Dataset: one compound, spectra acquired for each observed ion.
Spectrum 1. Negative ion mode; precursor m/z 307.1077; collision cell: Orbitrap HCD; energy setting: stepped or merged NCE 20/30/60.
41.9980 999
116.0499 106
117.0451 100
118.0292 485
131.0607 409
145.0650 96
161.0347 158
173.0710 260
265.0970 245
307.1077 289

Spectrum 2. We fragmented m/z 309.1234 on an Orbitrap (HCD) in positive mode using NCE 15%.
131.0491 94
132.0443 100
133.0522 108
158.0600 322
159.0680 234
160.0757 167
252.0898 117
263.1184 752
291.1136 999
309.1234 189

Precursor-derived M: 308.1150 from 307.1077 as [M-H]-; 308.1161 from 309.1234 as [M+H]+.
Elemental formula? C18H16N2O3. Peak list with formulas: from the [M+H]+ precursor, 291.1136 C18H15N2O2+, 263.1184 C17H15N2O+, 160.0757 C10H10NO+, 159.0680 C10H9NO+, 158.0600 C10H8NO+. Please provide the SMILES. C#CCOc1ccccc1C=NNC(=O)C(O)c1ccccc1. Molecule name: 2-hydroxy-2-phenyl-N'-[2-(2-propynyloxy)benzylidene]acetohydrazide.
